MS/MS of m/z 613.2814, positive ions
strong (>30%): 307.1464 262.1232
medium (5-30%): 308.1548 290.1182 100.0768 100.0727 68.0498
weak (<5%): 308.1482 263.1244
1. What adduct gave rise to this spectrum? [2M+H]+
2. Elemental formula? C16H19FN2O3
3. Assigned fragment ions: 290.1182 C16H17FNO3+; 100.0768 C5H10NO+; 68.0498 C4H6N+
4. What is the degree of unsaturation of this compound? 8
5. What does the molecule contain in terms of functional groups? amide, methoxy, benzene ring, pyrrolidine, aryl fluoride
6. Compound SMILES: c1ccc(F)c(C=CCC(=O)N2CC(OC)CC2C(N)=O)c1
7. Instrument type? Bruker timsTOF Pro 2
8. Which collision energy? stepped 20/40/60 eV
9. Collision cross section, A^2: 225.2
